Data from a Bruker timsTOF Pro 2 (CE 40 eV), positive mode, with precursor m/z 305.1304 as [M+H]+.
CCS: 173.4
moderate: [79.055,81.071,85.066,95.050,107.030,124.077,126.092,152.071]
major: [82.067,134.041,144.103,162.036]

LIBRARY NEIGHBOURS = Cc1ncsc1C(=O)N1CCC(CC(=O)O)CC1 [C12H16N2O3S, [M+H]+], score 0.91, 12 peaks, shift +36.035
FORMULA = C16H17FN2O3
SMILES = O=C(c1cc2c(F)cccc2[nH]1)N1CCC(CC(=O)O)CC1
NAME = 2-[1-(4-fluoro-1H-indole-2-carbonyl)piperidin-4-yl]acetic acid
